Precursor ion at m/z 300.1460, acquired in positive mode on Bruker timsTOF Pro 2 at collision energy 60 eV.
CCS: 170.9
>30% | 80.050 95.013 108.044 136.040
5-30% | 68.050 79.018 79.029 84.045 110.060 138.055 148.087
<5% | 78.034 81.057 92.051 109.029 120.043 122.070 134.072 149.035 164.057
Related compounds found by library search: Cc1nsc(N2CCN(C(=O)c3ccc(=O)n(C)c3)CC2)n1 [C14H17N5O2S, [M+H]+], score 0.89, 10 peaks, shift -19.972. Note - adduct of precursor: [M+H]+. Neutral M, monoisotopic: 299.1382. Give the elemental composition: C15H17N5O2. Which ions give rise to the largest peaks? 136.040 C7H6NO2+, 108.044 C6H6NO+, 80.050 C5H6N+. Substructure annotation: amide; pyridine; piperazine; pyrimidine. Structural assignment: Cn1cc(C(=O)N2CCN(c3ncccn3)CC2)ccc1=O.
